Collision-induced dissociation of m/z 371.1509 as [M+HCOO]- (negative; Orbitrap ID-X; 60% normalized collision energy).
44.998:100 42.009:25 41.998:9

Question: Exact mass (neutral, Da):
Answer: 326.1525
Question: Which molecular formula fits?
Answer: C13H22N6O2S
Question: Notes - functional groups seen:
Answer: amide, urea, thioether
Question: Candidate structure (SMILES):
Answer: [N-]=[N+]=NCCCNC(=O)CCCCC1SCC2NC(=O)NC21
Question: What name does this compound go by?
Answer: N-(3-Azidopropyl)biotinamide
